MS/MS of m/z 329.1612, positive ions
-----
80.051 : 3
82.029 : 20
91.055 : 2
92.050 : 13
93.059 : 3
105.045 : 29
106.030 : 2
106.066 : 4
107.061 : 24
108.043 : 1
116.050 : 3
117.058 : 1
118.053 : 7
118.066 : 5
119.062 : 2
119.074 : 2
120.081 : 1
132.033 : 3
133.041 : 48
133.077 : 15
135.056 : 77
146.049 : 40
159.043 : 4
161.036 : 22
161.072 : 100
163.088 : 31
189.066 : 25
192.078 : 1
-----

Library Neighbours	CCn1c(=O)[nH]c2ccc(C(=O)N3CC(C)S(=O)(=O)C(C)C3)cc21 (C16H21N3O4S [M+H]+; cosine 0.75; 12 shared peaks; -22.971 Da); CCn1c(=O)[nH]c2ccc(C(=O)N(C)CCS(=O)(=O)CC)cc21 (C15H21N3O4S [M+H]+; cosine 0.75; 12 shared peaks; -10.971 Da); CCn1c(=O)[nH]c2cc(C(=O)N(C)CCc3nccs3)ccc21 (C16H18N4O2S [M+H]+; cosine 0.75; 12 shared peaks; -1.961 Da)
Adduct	[M+H]+
Formula	C17H20N4O3
Fragments	161.072 C9H9N2O+, 135.056 C7H7N2O+, 133.041 C7H5N2O+
Smiles	CN(Cc1conc1CC)C(=O)c1ccc2[nH]c(=O)n(CC)c2c1
Name	3-ethyl-N-[(3-ethyl-1,2-oxazol-4-yl)methyl]-N-methyl-2-oxo-2,3-dihydro-1H-1,3-benzodiazole-5-carboxamide
Instrument	Bruker timsTOF Pro 2
Collision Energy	60 eV
Ccs	182.8
